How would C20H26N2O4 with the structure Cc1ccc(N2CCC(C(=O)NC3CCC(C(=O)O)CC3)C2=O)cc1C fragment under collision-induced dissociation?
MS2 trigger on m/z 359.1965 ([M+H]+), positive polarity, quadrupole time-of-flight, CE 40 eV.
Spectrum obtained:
79.054:3[C6H7+] 81.070:25[C6H9+] 105.070:4[C8H9+] 109.065:3[C7H9O+] 126.092:19[C7H12NO+] 146.060:11[C9H8NO+] 160.076:3[C10H10NO+] 160.112:5[C11H14N+] 188.108:53[C12H14NO+] 215.118:54[C13H15N2O+] 216.102:100[C13H14NO2+] 233.128:4[C13H17N2O2+]
